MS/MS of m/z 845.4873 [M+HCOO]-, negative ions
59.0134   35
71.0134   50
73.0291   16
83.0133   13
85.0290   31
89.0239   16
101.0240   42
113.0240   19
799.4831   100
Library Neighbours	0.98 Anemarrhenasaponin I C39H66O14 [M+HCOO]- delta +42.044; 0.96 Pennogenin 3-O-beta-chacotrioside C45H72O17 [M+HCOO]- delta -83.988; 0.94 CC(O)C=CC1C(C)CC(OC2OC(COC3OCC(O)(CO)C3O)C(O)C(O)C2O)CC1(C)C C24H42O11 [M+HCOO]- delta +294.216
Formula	C42H72O14
Fragments	799.4831 C42H71O14-; 101.0240 C4H5O3-; 71.0134 C3H3O2-
Neutral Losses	CH2O2 (formic acid from the adduct) to 799.4831
Diagnostic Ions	113.0240 = hexuronic-acid or hexose ring fragment, 59.0134 = acetate or sugar cross-ring ion
Rdbe	7
Class	Steroids and steroid derivatives / Steroidal glycosides
Np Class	Terpenoids / Triterpenoids
Name	Mogroside IIe
Smiles	CC(CCC(OC1OC(CO)C(O)C(O)C1O)C(C)(C)O)C1CCC2(C)C3CC=C4C(CCC(OC5OC(CO)C(O)C(O)C5O)C4(C)C)C3(C)C(O)CC12C
Main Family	Cucurbitaceae
Instrument	Orbitrap ID-X
Collision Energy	merged NCE 15/20/60
